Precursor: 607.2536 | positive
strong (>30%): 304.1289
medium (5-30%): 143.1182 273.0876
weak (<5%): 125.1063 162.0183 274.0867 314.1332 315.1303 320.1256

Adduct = [2M+H]+
Formula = C15H17N3O4
Fragments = 304.1289 C15H18N3O4+, 273.0876 C14H13N2O4+, 143.1182 C7H15N2O+
Name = N-methyl-1-(2-oxo-2,3-dihydro-1,3-benzoxazole-5-carbonyl)piperidine-3-carboxamide
Smiles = CNC(=O)C1CCCN(C(=O)c2ccc3oc(=O)[nH]c3c2)C1
Instrument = Bruker timsTOF Pro 2
Collision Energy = 40 eV
Ccs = 289.9
